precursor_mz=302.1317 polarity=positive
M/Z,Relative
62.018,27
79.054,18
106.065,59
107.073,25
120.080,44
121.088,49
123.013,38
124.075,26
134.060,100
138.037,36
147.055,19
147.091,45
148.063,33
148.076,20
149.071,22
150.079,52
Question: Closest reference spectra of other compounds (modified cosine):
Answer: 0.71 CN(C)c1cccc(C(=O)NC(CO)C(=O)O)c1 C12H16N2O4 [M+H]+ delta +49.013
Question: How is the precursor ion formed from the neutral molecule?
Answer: [M+H]+
Question: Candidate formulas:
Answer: C16H19N3OS (-1.5 ppm), C8H21ClFN7S (-2.5 ppm), C9H16FN9S (+3.6 ppm), C8H18ClF2N7O (+4.9 ppm); 15 CHNOPSFCl formulas within 5 ppm
Question: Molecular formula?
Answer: C16H19N3OS
Question: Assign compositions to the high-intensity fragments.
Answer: 150.079 C8H10N2O+; 134.060 C8H8NO+; 106.065 C7H8N+
Question: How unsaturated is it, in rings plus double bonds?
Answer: 9
Question: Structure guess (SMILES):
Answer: CCc1ccc(C=NNC(=O)c2cccc(N(C)C)c2)s1
Question: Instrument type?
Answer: Orbitrap ID-X
Question: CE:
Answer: 60% (normalized)
